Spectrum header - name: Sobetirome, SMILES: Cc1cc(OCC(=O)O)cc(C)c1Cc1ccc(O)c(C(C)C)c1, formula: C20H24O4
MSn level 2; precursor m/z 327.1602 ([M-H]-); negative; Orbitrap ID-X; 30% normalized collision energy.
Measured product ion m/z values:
269.1537 100 C18H21O2-
283.1693 7 C19H23O2-
327.1584 2 C20H23O4-
